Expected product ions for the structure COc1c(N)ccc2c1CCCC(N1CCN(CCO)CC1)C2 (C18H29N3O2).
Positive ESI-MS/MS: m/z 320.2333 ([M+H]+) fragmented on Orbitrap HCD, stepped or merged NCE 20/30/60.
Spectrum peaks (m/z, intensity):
+++ [30-100%]: 190.123
++ [5-30%]: 320.233, 159.104, 175.099, 158.096, 161.083, 160.075, 146.060, 162.091
+ [0-5%]: 144.080, 131.085, 143.073
